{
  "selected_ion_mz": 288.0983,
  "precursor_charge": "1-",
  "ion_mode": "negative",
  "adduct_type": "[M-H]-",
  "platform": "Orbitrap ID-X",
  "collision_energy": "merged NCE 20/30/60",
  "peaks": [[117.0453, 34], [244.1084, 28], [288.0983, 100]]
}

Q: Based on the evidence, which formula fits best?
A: C14H15N3O4
Q: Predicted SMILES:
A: O=C(NC1(C(=O)O)CCOCC1)c1cn2ccccc2n1
